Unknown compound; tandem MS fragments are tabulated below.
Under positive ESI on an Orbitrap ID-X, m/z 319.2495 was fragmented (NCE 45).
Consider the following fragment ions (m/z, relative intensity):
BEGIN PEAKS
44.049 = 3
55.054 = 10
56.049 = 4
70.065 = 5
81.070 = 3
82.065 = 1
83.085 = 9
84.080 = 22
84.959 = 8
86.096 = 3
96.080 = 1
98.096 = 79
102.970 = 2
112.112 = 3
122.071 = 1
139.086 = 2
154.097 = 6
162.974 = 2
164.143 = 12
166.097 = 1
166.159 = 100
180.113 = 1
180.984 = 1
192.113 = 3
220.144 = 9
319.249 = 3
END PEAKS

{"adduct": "[M+H]+", "neutral_mass": "318.2420", "diagnostic_ions": "84.080 = tetrahydropyridinium (piperidine type)", "formula": "C18H30N4O", "smiles": "C1CC(Nc2cc(C)nc(COC)n2)CCN1CC1CCCC1"}
